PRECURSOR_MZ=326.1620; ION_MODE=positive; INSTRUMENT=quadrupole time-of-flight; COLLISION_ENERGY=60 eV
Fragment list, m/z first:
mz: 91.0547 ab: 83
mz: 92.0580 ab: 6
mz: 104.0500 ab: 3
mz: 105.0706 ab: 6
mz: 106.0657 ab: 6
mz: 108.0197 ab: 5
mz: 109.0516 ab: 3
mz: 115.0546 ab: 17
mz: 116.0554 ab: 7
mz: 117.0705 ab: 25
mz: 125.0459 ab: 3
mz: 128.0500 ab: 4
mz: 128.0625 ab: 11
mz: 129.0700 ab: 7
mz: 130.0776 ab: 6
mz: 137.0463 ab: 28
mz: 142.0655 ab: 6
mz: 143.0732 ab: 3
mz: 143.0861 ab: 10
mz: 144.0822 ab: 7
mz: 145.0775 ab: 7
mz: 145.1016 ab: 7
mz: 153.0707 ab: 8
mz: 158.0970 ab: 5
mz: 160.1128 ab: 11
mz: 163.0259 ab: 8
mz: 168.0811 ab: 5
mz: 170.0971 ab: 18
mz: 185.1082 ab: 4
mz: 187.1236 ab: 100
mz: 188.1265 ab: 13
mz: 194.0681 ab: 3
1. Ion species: [M+H]+
2. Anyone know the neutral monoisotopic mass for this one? 325.1539
3. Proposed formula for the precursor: C17H20N5O2+
4. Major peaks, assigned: 137.0463 C5H5N4O+; 117.0705 C9H9+; 91.0547 C7H7+
5. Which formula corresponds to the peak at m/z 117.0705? C9H9+
6. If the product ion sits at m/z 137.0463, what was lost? C12H15NO
7. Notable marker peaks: 91.0547 = benzyl/tropylium
8. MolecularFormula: C17H19N5O2
9. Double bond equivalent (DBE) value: 11
10. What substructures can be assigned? aniline nitrogen, benzene ring, piperidine, imidazole, pyrimidine
11. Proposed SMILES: Cn1c(=O)[nH]c2nc(N3CCCC(c4ccccc4)C3)[nH]c2c1=O
